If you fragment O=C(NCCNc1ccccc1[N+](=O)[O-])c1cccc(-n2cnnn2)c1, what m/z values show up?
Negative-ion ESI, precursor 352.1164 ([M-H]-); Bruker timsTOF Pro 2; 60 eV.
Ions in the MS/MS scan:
mz,intensity,formula
107.038,13,
115.031,16,C7H3N2-
116.039,90,C7H4N2-
117.047,100,C7H5N2-
132.034,13,
137.036,28,C6H5N2O2-
142.042,48,C8H4N3-
172.052,38,C9H6N3O-
Collision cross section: 185.7
